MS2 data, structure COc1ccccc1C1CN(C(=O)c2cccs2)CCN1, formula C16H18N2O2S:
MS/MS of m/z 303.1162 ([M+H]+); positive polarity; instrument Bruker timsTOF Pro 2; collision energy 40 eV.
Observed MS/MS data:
Abundant, > 30 %: 110.991	154.033
Less abundant, 5–30 %: 118.042
Low abundance, ≤ 5 %: 105.071	150.092	156.031	286.090
CCS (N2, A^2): 171.8
